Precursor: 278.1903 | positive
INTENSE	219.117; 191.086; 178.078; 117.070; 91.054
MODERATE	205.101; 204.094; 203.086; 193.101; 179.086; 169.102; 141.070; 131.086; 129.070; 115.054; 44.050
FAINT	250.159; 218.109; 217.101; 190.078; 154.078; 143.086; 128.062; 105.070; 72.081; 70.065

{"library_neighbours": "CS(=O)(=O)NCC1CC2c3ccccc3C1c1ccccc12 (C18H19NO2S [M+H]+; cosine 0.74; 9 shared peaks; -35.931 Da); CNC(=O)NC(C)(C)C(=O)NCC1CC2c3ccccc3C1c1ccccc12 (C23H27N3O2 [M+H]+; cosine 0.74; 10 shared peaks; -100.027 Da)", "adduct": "[M+H]+", "formula": "C20H23N", "diagnostic_ions": "91.054 = benzyl/tropylium", "smiles": "C1CC2c3ccccc3C1(CCCNC)c1ccccc12", "name": "maprotiline", "instrument": "Orbitrap ID-X", "collision_energy": "60% (normalized)"}
